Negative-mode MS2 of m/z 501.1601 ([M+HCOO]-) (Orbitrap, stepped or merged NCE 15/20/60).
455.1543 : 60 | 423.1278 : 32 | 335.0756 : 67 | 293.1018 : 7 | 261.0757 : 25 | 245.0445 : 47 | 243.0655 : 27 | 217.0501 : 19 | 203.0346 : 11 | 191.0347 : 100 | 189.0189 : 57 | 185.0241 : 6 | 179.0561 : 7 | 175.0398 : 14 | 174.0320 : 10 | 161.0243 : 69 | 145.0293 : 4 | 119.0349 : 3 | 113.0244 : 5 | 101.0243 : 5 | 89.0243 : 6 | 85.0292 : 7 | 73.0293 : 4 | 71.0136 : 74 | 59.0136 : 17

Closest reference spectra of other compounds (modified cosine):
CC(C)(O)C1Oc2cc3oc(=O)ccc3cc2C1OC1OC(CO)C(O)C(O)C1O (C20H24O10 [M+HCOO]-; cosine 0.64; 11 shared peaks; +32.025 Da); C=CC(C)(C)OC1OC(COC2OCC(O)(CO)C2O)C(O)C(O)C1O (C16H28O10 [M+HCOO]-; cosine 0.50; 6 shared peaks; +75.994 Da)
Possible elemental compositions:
C21H25ClN8S (+1.7 ppm), C21H28O11 (-2.8 ppm), C19H27ClFN6O2P (+2.9 ppm), C17H24N6O9 (+3.1 ppm); 132 CHNOPSFCl formulas within 5 ppm
Which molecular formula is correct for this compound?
C21H28O11
Informative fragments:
59.0136 = acetate or sugar cross-ring ion
How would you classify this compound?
Lipids and lipid-like molecules > Fatty Acyls > Fatty acyl glycosides
SMILES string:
O(C)c1cc2oc(=O)ccc2cc1C(OC1OC(CO)C(O)C(O)C1O)C(O)C(C)(C)O
